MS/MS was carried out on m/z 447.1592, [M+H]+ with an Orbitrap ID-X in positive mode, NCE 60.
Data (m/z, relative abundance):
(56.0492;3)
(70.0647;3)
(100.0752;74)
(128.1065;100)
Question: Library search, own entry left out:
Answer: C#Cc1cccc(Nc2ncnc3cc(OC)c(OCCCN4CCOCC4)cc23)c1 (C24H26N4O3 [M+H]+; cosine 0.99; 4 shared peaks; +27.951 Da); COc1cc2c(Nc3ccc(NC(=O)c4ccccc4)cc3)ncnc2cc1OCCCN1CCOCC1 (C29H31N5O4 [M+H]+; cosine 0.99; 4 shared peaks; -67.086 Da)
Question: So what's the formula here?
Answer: C22H24ClFN4O3
Question: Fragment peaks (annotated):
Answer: 128.1065 C7H14NO+; 100.0752 C5H10NO+; 70.0647 C4H8N+
Question: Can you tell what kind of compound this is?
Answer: Diazanaphthalenes / Benzodiazines
Question: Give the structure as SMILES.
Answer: COc1cc2ncnc(Nc3ccc(F)c(Cl)c3)c2cc1OCCCN1CCOCC1
Question: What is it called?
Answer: Gefitinib
